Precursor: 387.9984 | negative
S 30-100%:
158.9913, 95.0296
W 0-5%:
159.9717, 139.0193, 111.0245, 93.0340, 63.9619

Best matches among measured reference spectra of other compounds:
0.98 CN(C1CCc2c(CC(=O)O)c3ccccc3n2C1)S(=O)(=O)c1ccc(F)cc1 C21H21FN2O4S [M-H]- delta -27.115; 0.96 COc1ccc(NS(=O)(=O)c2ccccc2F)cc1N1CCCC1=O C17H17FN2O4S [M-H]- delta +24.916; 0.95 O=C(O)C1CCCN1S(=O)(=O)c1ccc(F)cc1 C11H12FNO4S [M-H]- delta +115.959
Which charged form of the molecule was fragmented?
[M-H]-
What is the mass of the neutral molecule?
389.0055
Formula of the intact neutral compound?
C16H14Cl2FNO3S
Structure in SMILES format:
c1cc(Cl)c(Cl)c(NC(=O)CCCS(=O)(=O)c2ccc(F)cc2)c1
Which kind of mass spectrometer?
Orbitrap ID-X
Collision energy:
NCE 60%
